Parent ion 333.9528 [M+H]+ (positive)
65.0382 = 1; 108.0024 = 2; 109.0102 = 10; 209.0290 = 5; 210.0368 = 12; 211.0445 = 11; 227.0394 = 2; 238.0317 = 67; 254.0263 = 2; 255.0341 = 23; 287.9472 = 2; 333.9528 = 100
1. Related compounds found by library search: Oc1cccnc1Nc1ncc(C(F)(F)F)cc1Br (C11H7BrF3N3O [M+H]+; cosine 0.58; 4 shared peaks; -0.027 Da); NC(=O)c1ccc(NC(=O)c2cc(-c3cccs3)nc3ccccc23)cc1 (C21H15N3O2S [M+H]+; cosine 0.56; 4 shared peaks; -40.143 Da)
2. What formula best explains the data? C14H8BrNO2S
3. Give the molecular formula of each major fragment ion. 255.0341 C14H9NO2S+, 238.0317 C14H8NOS+, 210.0368 C13H8NS+
4. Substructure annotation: carboxylic acid, benzene ring, thiazole, aryl bromide
5. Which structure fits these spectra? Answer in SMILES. O=C(O)c1ccc2nc(-c3ccccc3Br)sc2c1
6. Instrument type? Orbitrap ID-X
7. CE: merged NCE 20/60
